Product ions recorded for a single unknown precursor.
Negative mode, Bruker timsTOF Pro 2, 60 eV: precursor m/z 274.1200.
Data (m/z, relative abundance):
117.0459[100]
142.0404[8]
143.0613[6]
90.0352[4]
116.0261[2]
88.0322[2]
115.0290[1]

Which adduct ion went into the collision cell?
[M-H]-
Fragment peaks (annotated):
142.0404 C8H4N3-; 117.0459 C7H5N2-; 90.0352 C6H4N-
Loss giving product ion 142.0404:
C6H12O3
Empirical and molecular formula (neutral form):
C14H17N3O3
Number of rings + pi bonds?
8
Structure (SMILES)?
O=C(NC1(CO)CCOCC1)c1n[nH]c2ccccc12
